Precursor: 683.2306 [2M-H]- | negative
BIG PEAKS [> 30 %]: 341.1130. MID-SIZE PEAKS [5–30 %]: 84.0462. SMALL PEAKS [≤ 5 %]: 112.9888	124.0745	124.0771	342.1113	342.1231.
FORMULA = C16H17F3N2O3
FRAGMENTS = 124.0771 C7H10NO-; 84.0462 C4H6NO-
RDBE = 8
GROUPS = carboxylic acid; amide; aniline nitrogen; benzene ring; pyrrolidine; trifluoromethyl
SMILES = O=C(O)C1(C(=O)NC2CCN(c3ccc(C(F)(F)F)cc3)C2)CC1
INSTRUMENT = Bruker timsTOF Pro 2
COLLISION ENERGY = 40 eV
CCS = 252.0
